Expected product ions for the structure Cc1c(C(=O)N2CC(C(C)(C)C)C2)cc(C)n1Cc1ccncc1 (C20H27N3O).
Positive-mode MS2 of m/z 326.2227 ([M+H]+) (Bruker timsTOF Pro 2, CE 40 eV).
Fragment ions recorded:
mz 92.050 intens 74
mz 98.097 intens 69
mz 121.052 intens 22
mz 144.082 intens 38
mz 185.108 intens 31
mz 198.079 intens 40
mz 213.103 intens 999
